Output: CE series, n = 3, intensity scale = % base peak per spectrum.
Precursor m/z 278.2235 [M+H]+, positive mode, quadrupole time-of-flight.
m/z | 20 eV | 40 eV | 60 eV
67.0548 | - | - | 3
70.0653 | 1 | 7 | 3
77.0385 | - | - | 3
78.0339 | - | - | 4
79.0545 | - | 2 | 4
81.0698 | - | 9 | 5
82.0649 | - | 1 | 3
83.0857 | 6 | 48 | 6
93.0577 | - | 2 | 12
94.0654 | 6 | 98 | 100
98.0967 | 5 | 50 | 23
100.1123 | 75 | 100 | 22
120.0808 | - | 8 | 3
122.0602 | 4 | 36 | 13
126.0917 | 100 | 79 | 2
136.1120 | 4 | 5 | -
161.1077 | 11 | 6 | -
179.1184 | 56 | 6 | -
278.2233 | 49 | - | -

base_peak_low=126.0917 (C7H12NO+); base_peak_high=94.0654 (C6H8N+)
Q: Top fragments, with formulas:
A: 179.1184 C10H15N2O+; 161.1077 C10H13N2+; 126.0917 C7H12NO+; 122.0602 C7H8NO+; 100.1123 C6H14N+; 98.0967 C6H12N+; 94.0654 C6H8N+; 93.0577 C6H7N+
Q: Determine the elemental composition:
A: C16H27N3O
Q: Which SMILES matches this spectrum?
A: C1CCCCN(C(=O)NC(C)CCc2cccn2C)C1
Q: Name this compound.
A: N-[4-(1-methyl-1H-pyrrol-2-yl)butan-2-yl]azepane-1-carboxamide
